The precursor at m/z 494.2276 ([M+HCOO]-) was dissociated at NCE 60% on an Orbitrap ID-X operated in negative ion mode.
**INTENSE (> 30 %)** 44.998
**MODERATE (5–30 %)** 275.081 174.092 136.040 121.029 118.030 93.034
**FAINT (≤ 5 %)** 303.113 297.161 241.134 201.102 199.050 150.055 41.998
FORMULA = C26H31N3O4
NAME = N-[2-(2-METHOXYBENZOYL)-3-(PIPERIDINE-1-CARBONYL)-1,2,3,4-TETRAHYDROISOQUINOLIN-7-YL]PROPANAMIDE
SMILES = CCC(=O)Nc1ccc2c(c1)CN(C(=O)c1ccccc1OC)C(C(=O)N1CCCCC1)C2
